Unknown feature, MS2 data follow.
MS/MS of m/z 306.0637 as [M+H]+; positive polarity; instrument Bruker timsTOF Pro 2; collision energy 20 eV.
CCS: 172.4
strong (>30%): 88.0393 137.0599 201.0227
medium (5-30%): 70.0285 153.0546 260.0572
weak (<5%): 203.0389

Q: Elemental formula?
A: C11H15NO7S
Q: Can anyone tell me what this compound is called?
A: 2-(3,4-dimethoxybenzenesulfonamido)-3-hydroxypropanoic acid
Q: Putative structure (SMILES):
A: C(O)C(NS(=O)(=O)c1ccc(OC)c(OC)c1)C(=O)O
